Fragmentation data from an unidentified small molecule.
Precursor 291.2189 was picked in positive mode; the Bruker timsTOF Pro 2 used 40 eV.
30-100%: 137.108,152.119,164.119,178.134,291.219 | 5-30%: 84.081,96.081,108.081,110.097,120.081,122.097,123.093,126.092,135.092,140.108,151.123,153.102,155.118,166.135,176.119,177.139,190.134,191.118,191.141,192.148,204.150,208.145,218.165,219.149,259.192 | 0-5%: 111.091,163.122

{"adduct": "[M+H]+", "formula": "C16H26N4O", "smiles": "CCc1cc(N2CC3CCCN3CC2CO)nc(CC)n1"}
